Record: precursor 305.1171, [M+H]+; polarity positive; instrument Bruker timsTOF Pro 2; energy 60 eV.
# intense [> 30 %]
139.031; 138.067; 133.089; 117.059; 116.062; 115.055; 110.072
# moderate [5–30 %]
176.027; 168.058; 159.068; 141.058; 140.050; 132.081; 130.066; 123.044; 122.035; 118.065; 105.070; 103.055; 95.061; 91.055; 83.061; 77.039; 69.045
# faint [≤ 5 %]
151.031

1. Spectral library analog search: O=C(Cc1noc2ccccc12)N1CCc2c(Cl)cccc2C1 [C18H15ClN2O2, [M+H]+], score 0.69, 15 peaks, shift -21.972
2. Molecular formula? C15H17ClN4O
3. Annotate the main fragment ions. 139.031 C8H8Cl+; 138.067 C6H8N3O+; 133.089 C9H11N+; 132.081 C9H10N+; 117.059 C8H7N+; 116.062 C9H8+; 115.055 C9H7+; 110.072 C5H8N3+
4. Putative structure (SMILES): Cc1cc(NC(=O)N2CCc3ccc(Cl)cc3C2)nn1C
